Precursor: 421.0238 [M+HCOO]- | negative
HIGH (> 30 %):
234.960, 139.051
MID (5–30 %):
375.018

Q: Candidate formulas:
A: C9H14ClFN4O7S (+0.1 ppm), C13H8F4N4O3S (+0.7 ppm), C15H12ClF3N2O2S (-1.1 ppm); 202 CHNOPSFCl formulas within 10 ppm
Q: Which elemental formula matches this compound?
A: C15H12ClF3N2O2S
Q: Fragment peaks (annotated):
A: 375.018 C15H11ClF3N2O2S-, 234.960 C9H3ClF3S-, 139.051 C6H7N2O2-
Q: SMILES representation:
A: NC(=O)C1CCN(C(=O)c2sc3cc(C(F)(F)F)ccc3c2Cl)C1
Q: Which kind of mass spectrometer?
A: Bruker timsTOF Pro 2
Q: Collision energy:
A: 20 eV
Q: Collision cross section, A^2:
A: 189.7
